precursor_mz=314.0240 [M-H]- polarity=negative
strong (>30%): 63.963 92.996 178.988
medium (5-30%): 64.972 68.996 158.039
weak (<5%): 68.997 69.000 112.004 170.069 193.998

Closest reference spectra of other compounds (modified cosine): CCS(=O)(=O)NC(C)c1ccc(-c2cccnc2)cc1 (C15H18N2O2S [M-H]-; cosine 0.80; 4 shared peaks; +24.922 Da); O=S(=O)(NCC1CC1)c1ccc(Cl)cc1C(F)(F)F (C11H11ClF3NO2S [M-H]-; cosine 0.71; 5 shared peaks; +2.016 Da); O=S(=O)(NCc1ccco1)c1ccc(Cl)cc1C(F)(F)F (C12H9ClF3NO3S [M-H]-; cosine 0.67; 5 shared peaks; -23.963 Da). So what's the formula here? C11H13ClF3NO2S. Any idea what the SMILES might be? CCC(C)NS(=O)(=O)c1ccc(Cl)cc1C(F)(F)F. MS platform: Bruker timsTOF Pro 2. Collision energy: 60 eV. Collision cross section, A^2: 158.3.
